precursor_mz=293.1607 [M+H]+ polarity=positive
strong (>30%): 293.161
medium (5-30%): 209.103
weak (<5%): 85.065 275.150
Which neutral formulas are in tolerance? C14H20N4O3 (-0.4 ppm), C14H28O2S2 (+1.2 ppm), C13H24O7 (+4.2 ppm), C11H21FN4O4 (-4.3 ppm); 8 CHNOPSFCl formulas within 5 ppm. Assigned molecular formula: C14H20N4O3. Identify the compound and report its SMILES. O=C(NCC1CCCO1)c1cc(N2CCOCC2)ncn1. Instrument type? Orbitrap ID-X. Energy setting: NCE 20%.
